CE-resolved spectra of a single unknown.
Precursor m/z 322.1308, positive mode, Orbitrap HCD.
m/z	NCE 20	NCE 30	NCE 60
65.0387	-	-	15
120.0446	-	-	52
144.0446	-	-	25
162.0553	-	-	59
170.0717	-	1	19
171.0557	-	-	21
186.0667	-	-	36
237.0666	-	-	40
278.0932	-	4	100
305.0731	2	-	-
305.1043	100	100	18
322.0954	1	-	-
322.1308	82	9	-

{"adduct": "[M+H]+", "formula": "C17H15N5O2", "smiles": "NC(=O)c1ccccc1Nc1ccnc(Nc2cccc(O)c2)n1"}
